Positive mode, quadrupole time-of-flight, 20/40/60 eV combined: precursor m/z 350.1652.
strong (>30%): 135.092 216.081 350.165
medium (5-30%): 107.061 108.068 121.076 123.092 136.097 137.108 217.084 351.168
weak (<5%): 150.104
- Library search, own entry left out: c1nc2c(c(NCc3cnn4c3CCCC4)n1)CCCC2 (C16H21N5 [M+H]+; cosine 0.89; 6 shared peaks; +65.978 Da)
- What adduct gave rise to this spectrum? [M+H]+
- Proposed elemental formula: C16H23N5O2S
- Top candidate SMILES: c1(S(=O)(=O)NCc2cnn3c2CCCC3)c2c(nn1C)CCCC2
